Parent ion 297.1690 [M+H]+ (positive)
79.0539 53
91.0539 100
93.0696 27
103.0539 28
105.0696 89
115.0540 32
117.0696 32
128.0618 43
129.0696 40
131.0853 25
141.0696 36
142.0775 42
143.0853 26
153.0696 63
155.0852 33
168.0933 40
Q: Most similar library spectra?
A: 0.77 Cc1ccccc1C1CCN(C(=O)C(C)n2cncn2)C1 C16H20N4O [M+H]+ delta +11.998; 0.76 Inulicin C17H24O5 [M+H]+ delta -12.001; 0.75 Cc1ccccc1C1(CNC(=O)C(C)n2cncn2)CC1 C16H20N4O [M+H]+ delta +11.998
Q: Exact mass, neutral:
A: 296.1624
Q: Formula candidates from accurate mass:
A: C11H25ClN4O3 (+0.7 ppm), C14H26F2O2S (-1.5 ppm), C10H17FN10 (-1.5 ppm), C16H24O5 (-2.2 ppm), C9H21FN6O4 (+3.0 ppm); 9 CHNOPSFCl formulas within 5 ppm
Q: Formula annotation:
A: C16H24O5
Q: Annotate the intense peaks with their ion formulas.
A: 168.0933 C13H12+, 142.0775 C11H10+, 141.0696 C11H9+, 129.0696 C10H9+, 128.0618 C10H8+, 105.0696 C8H9+, 91.0539 C7H7+, 79.0539 C6H7+
Q: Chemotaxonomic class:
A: Lipids and lipid-like molecules > Prenol lipids > Sesquiterpenoids
Q: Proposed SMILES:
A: C=CC1(C)CC(O)C(C(=C)C(=O)OC)C(O)C1C(=C)CO
Q: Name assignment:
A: METHYL 2-[4-ETHENYL-2,6-DIHYDROXY-3-(3-HYDROXYPROP-1-EN-2-YL)-4-METHYLCYCLOHEXYL]PROP-2-ENOATE
Q: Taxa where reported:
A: Centaurea aspera
Q: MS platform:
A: Orbitrap ID-X
Q: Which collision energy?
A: 60% (normalized)
